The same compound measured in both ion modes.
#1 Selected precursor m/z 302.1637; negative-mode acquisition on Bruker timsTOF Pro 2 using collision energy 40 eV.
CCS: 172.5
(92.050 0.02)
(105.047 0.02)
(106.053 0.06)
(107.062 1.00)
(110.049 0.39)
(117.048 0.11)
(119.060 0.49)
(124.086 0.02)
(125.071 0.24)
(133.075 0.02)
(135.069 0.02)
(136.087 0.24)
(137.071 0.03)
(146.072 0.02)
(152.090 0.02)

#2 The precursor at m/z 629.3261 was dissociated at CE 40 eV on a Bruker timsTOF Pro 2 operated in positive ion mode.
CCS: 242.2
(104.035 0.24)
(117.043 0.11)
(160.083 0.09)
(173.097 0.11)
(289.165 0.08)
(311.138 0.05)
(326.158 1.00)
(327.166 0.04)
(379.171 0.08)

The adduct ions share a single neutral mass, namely 303.1710 from 302.1637 as [M-H]-; 303.1684 from 629.3261 as [2M+Na]+.
{"formula": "C15H21N5O2", "fragments": "from the [2M+Na]+ precursor, 326.158 C15H21N5NaO2+, 117.043 C5H6N2Na+", "smiles": "Cc1nn(C)c(C)c1OCC(=O)N1CCCC1c1ncc[nH]1"}
